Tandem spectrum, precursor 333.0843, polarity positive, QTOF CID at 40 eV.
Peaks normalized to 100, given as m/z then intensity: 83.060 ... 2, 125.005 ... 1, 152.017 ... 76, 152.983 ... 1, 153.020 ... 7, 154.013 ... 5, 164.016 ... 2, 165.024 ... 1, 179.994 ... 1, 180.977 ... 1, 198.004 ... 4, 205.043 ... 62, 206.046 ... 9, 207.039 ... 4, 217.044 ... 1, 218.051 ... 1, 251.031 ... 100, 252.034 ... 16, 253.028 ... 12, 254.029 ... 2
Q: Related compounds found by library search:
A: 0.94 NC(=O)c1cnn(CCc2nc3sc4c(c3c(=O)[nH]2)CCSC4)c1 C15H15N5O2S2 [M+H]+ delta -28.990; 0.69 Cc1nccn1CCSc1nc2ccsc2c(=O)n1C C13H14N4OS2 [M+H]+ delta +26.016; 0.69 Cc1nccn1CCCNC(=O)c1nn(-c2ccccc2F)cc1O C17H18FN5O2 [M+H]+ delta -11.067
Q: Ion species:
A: [M+H]+
Q: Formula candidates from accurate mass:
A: C15H16N4OS2 (+1.4 ppm), C9H13ClF4N6O (-1.6 ppm), C9H19Cl2FN6S (+5.2 ppm), C15H19ClFO3P (+7.8 ppm); 92 CHNOPSFCl formulas within 10 ppm
Q: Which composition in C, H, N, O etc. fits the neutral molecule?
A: C15H16N4OS2
Q: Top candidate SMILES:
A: Cc1cnn(CCc2nc3sc4c(c3c(=O)[nH]2)CCSC4)c1
